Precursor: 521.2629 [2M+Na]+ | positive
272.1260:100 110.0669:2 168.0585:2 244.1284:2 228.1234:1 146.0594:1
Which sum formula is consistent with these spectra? C14H19NO3. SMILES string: O=C(O)C1CC1C1CC1NC(=O)C12CCCC1C2. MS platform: Bruker timsTOF Pro 2. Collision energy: 60 eV. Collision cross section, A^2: 223.6.
